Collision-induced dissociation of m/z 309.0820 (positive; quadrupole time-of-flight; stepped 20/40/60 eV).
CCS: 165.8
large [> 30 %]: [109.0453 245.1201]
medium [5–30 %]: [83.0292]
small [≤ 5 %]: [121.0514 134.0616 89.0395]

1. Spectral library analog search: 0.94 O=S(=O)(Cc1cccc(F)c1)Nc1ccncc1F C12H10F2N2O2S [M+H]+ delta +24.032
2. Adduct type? [M+H]+
3. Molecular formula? C13H13FN4O2S
4. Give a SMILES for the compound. CCn1ncc(C#N)c1NS(=O)(=O)Cc1ccccc1F
